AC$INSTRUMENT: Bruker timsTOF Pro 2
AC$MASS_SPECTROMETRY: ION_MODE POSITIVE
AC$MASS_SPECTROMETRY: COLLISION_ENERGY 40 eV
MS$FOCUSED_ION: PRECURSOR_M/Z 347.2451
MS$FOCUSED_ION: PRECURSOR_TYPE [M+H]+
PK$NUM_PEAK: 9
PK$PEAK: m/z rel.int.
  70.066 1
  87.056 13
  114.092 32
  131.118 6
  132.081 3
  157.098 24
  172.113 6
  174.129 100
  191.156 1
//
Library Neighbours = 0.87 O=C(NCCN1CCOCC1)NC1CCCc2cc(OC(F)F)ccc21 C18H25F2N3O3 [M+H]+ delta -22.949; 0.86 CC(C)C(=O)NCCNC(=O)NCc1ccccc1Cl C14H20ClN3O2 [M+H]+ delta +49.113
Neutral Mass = 346.2369
Candidate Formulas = C12H30N10S (+0.8 ppm), C19H30N4O2 (+2.7 ppm), C12H27FN10O (+7.2 ppm); 16 CHNOPSFCl formulas within 10 ppm
Formula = C19H30N4O2
Smiles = CC(NC(=O)NCCN1CCOCC1)c1cccc(N2CCCC2)c1
